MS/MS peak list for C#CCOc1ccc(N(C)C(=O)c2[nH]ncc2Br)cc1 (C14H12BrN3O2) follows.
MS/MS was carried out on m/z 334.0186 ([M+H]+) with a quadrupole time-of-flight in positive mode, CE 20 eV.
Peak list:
122.061/3
123.067/2
161.084/9
162.092/100
172.935/81
334.019/59
Collision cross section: 164.7
